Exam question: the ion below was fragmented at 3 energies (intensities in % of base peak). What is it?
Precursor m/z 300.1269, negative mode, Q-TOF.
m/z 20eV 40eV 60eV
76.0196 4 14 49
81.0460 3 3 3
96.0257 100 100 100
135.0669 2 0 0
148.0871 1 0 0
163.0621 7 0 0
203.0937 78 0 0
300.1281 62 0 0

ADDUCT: [M-H]-
FRAGMENTS: 203.0937 C10H11N4O-; 96.0257 C5H3FN-; 76.0196 C5H2N-
FORMULA: C15H16FN5O
SMILES: O=C(NCc1nnc(C2CC2)n1C1CC1)c1ccncc1F
